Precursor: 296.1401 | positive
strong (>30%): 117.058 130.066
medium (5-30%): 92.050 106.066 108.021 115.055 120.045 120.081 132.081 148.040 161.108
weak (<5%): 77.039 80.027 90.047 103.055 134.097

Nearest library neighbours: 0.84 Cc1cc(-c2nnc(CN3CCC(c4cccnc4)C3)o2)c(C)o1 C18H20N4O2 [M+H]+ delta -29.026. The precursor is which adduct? [M+H]+. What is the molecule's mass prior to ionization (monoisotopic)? 295.1321. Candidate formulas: C11H23Cl2N5 (-0.8 ppm), C17H17N3O2 (+2.5 ppm), C9H21N5O4S (+4.7 ppm), C11H19F2N3O4 (-5.2 ppm), C12H17F4N3O (+6.9 ppm); 23 CHNOPSFCl formulas within 10 ppm. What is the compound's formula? C17H17N3O2. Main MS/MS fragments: 132.081 C9H10N+; 130.066 C9H8N+; 117.058 C8H7N+. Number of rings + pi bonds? 11. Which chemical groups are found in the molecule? phenol, tertiary amine, benzene ring, pyridine, pyrrolidine. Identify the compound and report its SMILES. c1cc(O)cc2oc(CN3CCC(c4cccnc4)C3)nc12. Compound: 2-{[3-(pyridin-3-yl)pyrrolidin-1-yl]methyl}-1,3-benzoxazol-6-ol. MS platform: Bruker timsTOF Pro 2. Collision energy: 60 eV. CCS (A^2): 173.6.
